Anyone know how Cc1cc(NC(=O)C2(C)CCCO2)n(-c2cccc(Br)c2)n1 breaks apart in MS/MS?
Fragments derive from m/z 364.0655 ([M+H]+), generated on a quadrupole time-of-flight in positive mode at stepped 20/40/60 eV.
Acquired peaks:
85.0657 : 138 C5H9O+ | 104.0499 : 26 | 131.0609 : 46 | 132.0687 : 216 | 156.0687 : 33 C10H8N2+ | 173.0954 : 28 | 183.9762 : 43 | 210.9870 : 38 | 252.0137 : 896 C10H11BrN3+ | 277.9928 : 35 C11H9BrN3O+ | 336.0715 : 23 C15H19BrN3O+ | 364.0663 : 1000 C16H19BrN3O2+
Collision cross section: 176.8
